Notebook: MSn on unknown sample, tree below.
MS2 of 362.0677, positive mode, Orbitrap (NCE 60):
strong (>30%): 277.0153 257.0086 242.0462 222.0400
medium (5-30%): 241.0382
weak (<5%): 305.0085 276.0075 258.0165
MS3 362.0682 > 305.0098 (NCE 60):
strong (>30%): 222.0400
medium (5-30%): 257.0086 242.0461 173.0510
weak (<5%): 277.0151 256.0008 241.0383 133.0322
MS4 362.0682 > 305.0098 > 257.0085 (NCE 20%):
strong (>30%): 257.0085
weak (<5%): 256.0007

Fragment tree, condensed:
C15H13ClF4N3O+ -(C3H7N)-> C12H6ClF4N2O+ -(CHFO)-> C11H5ClF3N2+
adduct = [M+H]+
formula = C15H12ClF4N3O
name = 2-chloro-N-cyclopropyl-4-fluoro-5-[1-methyl-4-(trifluoromethyl)-1H-imidazol-2-yl]benzamide
smiles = Cn1cc(C(F)(F)F)nc1-c1cc(C(=O)NC2CC2)c(Cl)cc1F
